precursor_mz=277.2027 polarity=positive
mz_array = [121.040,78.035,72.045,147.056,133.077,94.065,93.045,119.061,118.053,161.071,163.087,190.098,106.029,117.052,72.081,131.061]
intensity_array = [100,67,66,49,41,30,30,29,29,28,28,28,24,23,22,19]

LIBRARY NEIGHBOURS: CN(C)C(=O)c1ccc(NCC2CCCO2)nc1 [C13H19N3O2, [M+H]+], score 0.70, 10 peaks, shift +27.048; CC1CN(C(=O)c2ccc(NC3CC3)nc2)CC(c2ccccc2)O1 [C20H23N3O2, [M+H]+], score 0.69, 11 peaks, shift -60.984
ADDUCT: [M+H]+
CANDIDATE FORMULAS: C15H24N4O (+1.5 ppm), C13H29N2O2P (-4.5 ppm), C14H29ClN2O (-5.1 ppm), C8H21FN10 (+7.1 ppm); 7 CHNOPSFCl formulas within 10 ppm
FORMULA: C15H24N4O
PRECURSOR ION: C15H25N4O+
FRAGMENTS: 121.040 C6H5N2O+, 78.035 C5H4N+, 72.045 C3H6NO+
SMILES: CC1CN(c2ccc(C(=O)N(C)C)cn2)CC(C)N1C
INSTRUMENT: Bruker timsTOF Pro 2
COLLISION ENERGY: 60 eV
CCS: 171.8
